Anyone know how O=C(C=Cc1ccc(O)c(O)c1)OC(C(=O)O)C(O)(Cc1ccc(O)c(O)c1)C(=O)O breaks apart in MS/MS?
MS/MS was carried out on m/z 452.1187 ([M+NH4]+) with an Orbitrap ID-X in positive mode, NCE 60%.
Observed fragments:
45.0333 3 C2H5O+
79.0539 4 C6H7+
89.0383 16 C7H5+
89.0595 3
105.0696 3 C8H9+
107.0490 9 C7H7O+
117.0333 32 C8H5O+
133.0649 2
135.0440 69 C8H7O2+
137.0597 2 C8H9O2+
145.0284 45 C9H5O2+
163.0390 100 C9H7O3+
